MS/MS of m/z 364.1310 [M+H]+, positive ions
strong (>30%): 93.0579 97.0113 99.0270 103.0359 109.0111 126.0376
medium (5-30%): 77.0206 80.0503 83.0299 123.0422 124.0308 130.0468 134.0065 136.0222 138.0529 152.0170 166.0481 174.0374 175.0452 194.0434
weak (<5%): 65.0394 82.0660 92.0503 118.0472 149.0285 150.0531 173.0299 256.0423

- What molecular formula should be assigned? C15H20F3N3O2S
- Write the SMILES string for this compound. CN(C)C(CNC(=O)C1CCC(C(F)(F)F)NC1=O)c1ccsc1
- MS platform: Bruker timsTOF Pro 2
- Which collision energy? 60 eV
- Collision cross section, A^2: 178.5
